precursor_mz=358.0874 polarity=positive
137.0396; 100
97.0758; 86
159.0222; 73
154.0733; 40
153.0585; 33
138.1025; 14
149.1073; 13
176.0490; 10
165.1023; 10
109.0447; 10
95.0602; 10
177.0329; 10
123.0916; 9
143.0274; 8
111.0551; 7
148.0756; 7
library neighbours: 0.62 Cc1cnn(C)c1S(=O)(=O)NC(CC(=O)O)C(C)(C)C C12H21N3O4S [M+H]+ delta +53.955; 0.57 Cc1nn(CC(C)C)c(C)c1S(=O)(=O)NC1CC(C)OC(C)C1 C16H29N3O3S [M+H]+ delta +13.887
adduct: [M+H]+
candidate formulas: C9H19F4N3O3S2 (-0.8 ppm), C14H16FN3O5S (+1.8 ppm), C16H13FN5O2P (+2.9 ppm); 54 CHNOPSFCl formulas within 5 ppm
formula: C14H16FN3O5S
diagnostic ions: 109.0447 = fluorobenzyl
groups: carboxylic acid, sulfonamide, benzene ring, pyrazole, aryl fluoride
smiles: Cc1cnn(C)c1S(=O)(=O)NCC(Oc1ccc(F)cc1)C(=O)O
instrument: Orbitrap ID-X
collision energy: 30% (normalized)
